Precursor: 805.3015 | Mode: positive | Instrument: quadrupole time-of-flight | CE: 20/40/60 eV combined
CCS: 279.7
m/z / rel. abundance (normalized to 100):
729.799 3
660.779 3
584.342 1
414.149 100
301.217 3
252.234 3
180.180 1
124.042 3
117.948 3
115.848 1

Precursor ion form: [2M+Na]+. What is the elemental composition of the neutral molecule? C19H25N3O4S. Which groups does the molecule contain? amide, sulfone, benzene ring, imidazole. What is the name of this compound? 4-(1-cyclopentyl-2-oxo-2,3-dihydro-1H-1,3-benzodiazole-5-carbonyl)-6-methyl-1lambda6,4-thiazepane-1,1-dione. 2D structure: CC1CN(C(=O)c2ccc3c(c2)[nH]c(=O)n3C2CCCC2)CCS(=O)(=O)C1.
